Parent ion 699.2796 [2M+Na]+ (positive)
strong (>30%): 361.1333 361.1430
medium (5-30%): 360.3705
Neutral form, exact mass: 338.1442. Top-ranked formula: C17H20F2N2O3. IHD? 8. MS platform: Bruker timsTOF Pro 2. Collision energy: 60 eV. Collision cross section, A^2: 244.3.
